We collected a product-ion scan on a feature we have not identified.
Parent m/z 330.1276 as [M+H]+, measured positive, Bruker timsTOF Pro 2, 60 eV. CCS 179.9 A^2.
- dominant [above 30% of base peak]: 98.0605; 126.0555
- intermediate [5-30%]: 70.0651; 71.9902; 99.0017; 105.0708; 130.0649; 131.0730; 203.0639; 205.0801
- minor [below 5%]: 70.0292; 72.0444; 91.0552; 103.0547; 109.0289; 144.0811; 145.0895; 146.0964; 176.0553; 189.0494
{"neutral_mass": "329.1198", "precursor_ion": "C17H20N3O2S+", "fragments": "205.0801 C11H13N2S+, 203.0639 C11H11N2S+, 126.0555 C6H8NO2+, 105.0708 C8H9+, 99.0017 C3H3N2S+, 98.0605 C5H8NO+, 71.9902 C2H2NS+, 70.0651 C4H8N+", "diagnostic_ions": "70.0651 = pyrrolinium (proline/pyrrolidine immonium)", "formula": "C17H19N3O2S", "rdbe": "10", "groups": "imide, thioether, benzene ring, imidazole", "smiles": "Cc1cc(C)cc(-n2ccnc2SCCN2C(=O)CCC2=O)c1"}
